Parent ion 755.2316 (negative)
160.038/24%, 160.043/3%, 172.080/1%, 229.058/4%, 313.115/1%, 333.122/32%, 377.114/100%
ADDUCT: [2M-H]-
NEUTRAL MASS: 378.1191
FORMULA: C19H17F3N2O3
FRAGMENTS: 333.122 C18H16F3N2O-
SMILES: Cc1nc(C(F)(F)F)ccc1C(=O)N1C(C(=O)O)CCC1c1ccccc1
NAME: (5S)-1-[2-methyl-6-(trifluoromethyl)pyridine-3-carbonyl]-5-phenylpyrrolidine-2-carboxylic acid
INSTRUMENT: Bruker timsTOF Pro 2
COLLISION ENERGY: 20/40/60 eV combined
CCS: 263.1
